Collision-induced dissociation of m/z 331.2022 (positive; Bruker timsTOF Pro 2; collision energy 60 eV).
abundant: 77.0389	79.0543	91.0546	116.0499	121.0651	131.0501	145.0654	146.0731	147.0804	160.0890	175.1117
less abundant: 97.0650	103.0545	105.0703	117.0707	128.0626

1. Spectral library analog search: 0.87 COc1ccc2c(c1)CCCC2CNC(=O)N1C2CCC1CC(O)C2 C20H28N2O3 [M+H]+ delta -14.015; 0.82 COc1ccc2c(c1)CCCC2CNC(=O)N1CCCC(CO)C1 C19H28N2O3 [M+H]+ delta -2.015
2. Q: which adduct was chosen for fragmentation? [M+H]+
3. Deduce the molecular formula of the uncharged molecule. C19H26N2O3
4. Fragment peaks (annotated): 175.1117 C12H15O+; 160.0890 C11H12O+; 146.0731 C10H10O+; 145.0654 C10H9O+; 131.0501 C9H7O+; 121.0651 C8H9O+; 91.0546 C7H7+; 79.0543 C6H7+
5. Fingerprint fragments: 91.0546 = benzyl/tropylium, 77.0389 = phenyl
6. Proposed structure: COc1ccc2c(c1)CCCC2CNC(=O)NC1CC2CCC1O2
